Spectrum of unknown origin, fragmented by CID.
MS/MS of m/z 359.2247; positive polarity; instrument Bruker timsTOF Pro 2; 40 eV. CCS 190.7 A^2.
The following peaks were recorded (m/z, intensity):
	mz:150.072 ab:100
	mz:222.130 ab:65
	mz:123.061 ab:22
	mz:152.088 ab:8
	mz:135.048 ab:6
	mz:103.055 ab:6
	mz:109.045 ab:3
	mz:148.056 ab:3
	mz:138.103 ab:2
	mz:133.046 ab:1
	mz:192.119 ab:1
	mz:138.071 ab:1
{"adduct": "[M+H]+", "formula": "C20H27FN4O", "smiles": "CC1(C)COC(c2cccc(F)c2)CN1Cc1nnc2n1CCCCC2"}
